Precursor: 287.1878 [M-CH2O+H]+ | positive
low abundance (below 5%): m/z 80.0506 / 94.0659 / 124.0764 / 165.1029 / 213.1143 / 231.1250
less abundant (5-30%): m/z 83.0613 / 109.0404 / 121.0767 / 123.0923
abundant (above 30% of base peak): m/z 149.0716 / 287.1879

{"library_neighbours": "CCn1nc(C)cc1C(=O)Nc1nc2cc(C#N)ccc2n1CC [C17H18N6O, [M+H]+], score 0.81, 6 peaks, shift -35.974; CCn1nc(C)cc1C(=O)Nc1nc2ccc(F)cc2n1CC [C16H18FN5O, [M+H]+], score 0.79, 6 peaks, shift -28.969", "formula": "C17H24N4O2", "fragments": "149.0716 C8H9N2O+, 123.0923 C7H11N2+, 121.0767 C7H9N2+, 109.0404 C5H5N2O+, 83.0613 C4H7N2+", "groups": "amide, tertiary amine, pyrrolidine, furan, pyrazole", "smiles": "Cc1ccc(C(CNC(=O)c2nn(C)cc2C)N2CCCC2)o1", "name": "1,4-dimethyl-N-[2-(5-methylfuran-2-yl)-2-(pyrrolidin-1-yl)ethyl]-1H-pyrazole-3-carboxamide", "instrument": "Bruker timsTOF Pro 2", "collision_energy": "stepped 20/40/60 eV", "ccs": "176.2"}
